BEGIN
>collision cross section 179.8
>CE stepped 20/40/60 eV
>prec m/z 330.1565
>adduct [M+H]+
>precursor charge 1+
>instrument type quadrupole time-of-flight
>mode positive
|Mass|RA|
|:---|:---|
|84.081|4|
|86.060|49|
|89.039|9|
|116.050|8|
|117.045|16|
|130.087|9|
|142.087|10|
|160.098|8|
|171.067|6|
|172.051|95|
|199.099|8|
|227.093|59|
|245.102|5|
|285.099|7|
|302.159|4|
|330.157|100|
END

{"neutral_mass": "329.1488", "formula": "C16H19N5O3", "name": "N,N-dimethyl-2-{[1-(2-phenyl-2H-1,2,3-triazole-4-carbonyl)azetidin-3-yl]oxy}acetamide", "smiles": "CN(C)C(=O)COC1CN(C(=O)c2cnn(-c3ccccc3)n2)C1"}
